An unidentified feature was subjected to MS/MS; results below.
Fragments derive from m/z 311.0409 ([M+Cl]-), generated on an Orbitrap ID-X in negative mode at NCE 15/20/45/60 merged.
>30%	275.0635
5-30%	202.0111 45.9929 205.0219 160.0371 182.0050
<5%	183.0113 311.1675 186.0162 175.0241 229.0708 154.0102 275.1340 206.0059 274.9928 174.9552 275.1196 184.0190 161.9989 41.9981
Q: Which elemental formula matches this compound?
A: C11H11F3N2O3
Q: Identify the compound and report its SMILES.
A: CC(C)C(=O)Nc1ccc([N+](=O)[O-])c(C(F)(F)F)c1
Q: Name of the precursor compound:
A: flutamide
